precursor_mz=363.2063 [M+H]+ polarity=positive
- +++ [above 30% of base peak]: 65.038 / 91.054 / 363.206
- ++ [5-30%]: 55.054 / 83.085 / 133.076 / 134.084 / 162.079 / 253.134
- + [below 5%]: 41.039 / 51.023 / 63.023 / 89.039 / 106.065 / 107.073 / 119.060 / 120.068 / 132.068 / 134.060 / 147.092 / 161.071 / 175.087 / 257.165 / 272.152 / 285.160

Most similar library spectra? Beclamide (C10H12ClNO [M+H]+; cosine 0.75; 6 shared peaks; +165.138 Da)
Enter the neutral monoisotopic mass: 362.1994
Which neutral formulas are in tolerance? C15H30N4O4S (+0.7 ppm), C23H26N2O2 (-1.1 ppm), C18H27ClN6 (+1.2 ppm), C12H28F2N4O6 (+3.7 ppm); 21 CHNOPSFCl formulas within 5 ppm
Elemental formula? C23H26N2O2
Functional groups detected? amide; lactam; benzene ring
Structure, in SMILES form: O=C(Nc1ccc2c(c1)CCC(=O)N2Cc1ccccc1)C1CCCCC1
Instrument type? Orbitrap ID-X, MSn scans merged into one pseudo-MS2
CE: merged NCE 20/40/45/60
